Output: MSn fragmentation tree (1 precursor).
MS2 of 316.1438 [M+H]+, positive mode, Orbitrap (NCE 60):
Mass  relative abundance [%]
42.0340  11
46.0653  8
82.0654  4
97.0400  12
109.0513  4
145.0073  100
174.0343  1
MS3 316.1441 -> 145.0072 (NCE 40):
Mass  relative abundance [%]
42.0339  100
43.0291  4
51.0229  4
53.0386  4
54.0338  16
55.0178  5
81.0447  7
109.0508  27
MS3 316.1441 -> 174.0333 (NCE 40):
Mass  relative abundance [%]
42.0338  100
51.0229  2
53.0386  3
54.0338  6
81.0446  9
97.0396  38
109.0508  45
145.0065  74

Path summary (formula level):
C12H22N5O3S+ -(C8H17N3O)-> C4H5N2O2S+
C12H22N5O3S+ -(C7H14N2O)-> C5H8N3O2S+
1. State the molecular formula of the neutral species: C12H21N5O3S
2. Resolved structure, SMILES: CCNC(=O)NC1CCN(S(=O)(=O)c2cnn(C)c2)CC1
